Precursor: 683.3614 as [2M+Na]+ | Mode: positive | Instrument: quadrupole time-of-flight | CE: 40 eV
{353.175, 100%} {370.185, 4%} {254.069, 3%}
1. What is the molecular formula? C18H23FN4O
2. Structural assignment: CC1CCCN(C(=O)NC(c2ccc(F)cc2)c2ccn(C)n2)C1
